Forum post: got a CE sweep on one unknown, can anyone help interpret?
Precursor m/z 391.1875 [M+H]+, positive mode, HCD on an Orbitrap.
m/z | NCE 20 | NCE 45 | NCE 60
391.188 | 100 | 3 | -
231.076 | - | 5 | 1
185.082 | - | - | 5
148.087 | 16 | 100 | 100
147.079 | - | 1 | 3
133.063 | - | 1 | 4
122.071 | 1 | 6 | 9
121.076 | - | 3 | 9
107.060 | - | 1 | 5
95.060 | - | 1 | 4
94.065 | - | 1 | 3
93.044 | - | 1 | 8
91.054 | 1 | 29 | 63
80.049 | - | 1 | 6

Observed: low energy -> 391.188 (C21H23N6O2+) base peak; high energy -> 148.087 (C8H10N3+) base peak.
Major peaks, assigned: 148.087 C8H10N3+, 91.054 C7H7+
Molecular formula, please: C21H22N6O2
Report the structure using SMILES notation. Cc1ccc(N2CC(N(C)C(=O)c3ccc(=O)n(Cc4ccccc4)n3)C2)nn1
